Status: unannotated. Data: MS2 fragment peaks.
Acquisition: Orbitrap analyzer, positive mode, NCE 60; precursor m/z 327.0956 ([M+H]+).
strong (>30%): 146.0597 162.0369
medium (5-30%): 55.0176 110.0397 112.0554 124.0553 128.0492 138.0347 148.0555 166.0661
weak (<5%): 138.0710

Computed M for [M+H]+: 327.0956 - 1.0073 = 326.0883
41 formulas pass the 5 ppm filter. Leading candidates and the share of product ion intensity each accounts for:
C10H11FN8O4 -1.2 ppm, 100%
C15H13F3N2O3 +1.5 ppm, 100%
C18H15FN2OS -1.8 ppm, 100%
C10H11FN8O4 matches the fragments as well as C18H15FN2OS; still, the formula is C18H15FN2OS (-1.8 ppm, RDBE 12).
Major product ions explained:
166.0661 C9H9FNO+, loss of C9H7NS
162.0369 C9H8NS+, loss of C9H8FNO
146.0597 C9H8NO+, loss of C9H8FNS
110.0397 C6H5FN+, loss of C12H11NOS
55.0176 C3H3O+, loss of C15H13FN2S
Substructures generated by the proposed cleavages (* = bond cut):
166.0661 *CCC(=O)Nc1ccc(F)cc1
162.0369 *Sc1ccc2ccccc2n1
146.0597 *CCC(=O)Nc1ccc(*)cc1
110.0397 *Nc1ccc(F)cc1
Confirmed: O=C(CCSc1ccc2ccccc2n1)Nc1ccc(F)cc1 (C18H15FN2OS).
